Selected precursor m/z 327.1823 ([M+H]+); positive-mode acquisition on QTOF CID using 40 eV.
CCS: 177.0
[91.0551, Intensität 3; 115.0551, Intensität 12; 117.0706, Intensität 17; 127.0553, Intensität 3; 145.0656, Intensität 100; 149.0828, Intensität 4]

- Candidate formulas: C15H31FO2S2 (+0.2 ppm), C18H22N4O2 (+2.3 ppm), C13H23ClN8 (+4.9 ppm); 33 CHNOPSFCl formulas within 10 ppm
- Formula: C18H22N4O2
- Assign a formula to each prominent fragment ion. 149.0828 C7H9N4+, 145.0656 C10H9O+, 117.0706 C9H9+, 115.0551 C9H7+, 91.0551 C7H7+
- Marker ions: 91.0551 = benzyl/tropylium
- Anyone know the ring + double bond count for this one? 10
- Putative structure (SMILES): COC1CC(c2nc(C)n[nH]2)N(CC2=Cc3ccccc3OC2)C1
